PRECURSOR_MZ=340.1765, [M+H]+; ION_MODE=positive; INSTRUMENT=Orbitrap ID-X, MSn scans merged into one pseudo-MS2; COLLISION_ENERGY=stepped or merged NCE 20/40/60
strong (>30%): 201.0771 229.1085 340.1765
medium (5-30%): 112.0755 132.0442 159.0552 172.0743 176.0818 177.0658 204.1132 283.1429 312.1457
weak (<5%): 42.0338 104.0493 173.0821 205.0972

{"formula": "C18H21N5O2", "precursor_ion": "C18H22N5O2+", "fragments": "312.1457 C16H18N5O2+, 204.1132 C11H14N3O+, 176.0818 C9H10N3O+, 159.0552 C9H7N2O+", "smiles": "O(CC)c1ccc2nc(Nc3nc(=O)c(CC)c(C)[nH]3)nc(C)c2c1"}
